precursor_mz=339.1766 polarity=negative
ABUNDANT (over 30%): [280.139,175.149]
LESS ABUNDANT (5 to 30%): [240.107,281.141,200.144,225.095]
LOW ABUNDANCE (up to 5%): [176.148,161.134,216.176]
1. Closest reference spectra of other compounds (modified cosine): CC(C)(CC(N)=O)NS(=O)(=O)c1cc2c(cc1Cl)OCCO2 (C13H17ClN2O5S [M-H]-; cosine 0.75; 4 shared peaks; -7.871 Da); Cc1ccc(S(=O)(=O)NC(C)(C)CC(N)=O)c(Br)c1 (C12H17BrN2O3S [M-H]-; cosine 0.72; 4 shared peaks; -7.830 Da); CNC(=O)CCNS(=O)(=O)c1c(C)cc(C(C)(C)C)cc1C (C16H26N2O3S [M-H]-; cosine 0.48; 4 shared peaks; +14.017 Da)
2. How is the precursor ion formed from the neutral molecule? [M-H]-
3. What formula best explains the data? C17H28N2O3S
4. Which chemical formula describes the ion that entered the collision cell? C17H27N2O3S-
5. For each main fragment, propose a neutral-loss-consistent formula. 280.139 C15H22NO2S-, 240.107 C12H18NO2S-, 225.095 C12H17O2S-
6. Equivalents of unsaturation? 5
7. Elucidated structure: Cc1cc(C(C)(C)C)cc(C)c1S(=O)(=O)NC(C)(C)CC(N)=O
8. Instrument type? Bruker timsTOF Pro 2
9. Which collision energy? 40 eV
10. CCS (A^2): 186.3
